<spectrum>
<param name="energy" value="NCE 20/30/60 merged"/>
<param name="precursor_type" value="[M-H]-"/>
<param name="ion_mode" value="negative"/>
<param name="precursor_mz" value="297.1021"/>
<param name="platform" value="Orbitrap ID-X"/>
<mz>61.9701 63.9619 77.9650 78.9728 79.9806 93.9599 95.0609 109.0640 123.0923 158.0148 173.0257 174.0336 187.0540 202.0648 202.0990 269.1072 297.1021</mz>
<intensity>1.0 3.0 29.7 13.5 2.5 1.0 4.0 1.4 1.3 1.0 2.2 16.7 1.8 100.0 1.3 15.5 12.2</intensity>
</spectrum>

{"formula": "C12H18N4O3S", "smiles": "CCn1nc(C)c(S(=O)(=O)NCCc2cnoc2)c1C"}
